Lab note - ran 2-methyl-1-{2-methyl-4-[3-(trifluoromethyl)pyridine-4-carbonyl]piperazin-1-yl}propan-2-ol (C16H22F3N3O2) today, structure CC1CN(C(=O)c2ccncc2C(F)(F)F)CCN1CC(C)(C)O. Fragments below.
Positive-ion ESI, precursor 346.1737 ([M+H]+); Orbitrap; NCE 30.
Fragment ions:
peak 257.0899 / 1000 = C12H12F3N2O+
peak 328.1635 / 900 = C16H21F3N3O+
peak 346.1742 / 146 = C16H23F3N3O2+
peak 271.1059 / 143 = C13H14F3N2O+
peak 174.0164 / 56 = C7H3F3NO+
peak 98.0963 / 26 = C6H12N+
